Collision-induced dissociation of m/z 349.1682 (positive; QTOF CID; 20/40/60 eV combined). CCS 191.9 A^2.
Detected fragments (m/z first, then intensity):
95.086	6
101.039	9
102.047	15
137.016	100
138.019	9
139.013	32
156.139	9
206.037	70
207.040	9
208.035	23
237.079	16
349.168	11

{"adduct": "[M+H]+", "formula": "C19H25ClN2O2", "groups": "alcohol, tertiary amine, benzene ring, aryl chloride", "smiles": "Cc1nc(CN(C)C2(CO)CCC(C)C2)oc1-c1ccc(Cl)cc1"}
